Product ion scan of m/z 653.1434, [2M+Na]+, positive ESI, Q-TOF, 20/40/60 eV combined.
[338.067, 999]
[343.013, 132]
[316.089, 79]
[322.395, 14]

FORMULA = C13H17NO6S
